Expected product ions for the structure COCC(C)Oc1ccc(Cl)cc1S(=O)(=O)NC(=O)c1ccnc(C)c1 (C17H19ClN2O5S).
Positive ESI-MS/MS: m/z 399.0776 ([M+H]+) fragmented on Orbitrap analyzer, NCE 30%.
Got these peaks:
Mass	Abund
45.0335	4
73.0647	34
119.0603	93
120.0443	4
137.0709	100
138.0549	5
199.0172	6
217.0279	60
327.0201	20
399.0765	2
